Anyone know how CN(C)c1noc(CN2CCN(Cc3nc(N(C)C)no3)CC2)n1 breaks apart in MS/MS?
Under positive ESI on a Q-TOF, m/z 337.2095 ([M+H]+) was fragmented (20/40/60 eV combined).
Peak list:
# s (above 30% of base peak)
224.152
# m (5-30%)
111.092, 98.084, 83.062
# w (below 5%)
337.210, 84.069, 82.066, 97.077
